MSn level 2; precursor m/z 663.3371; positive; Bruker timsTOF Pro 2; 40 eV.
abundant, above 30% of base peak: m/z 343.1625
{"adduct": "[2M+Na]+", "neutral_mass": "320.1736", "formula": "C17H24N2O4", "precursor_ion": "C34H48N4NaO8+", "fragments": "343.1625 C17H24N2NaO4+"}
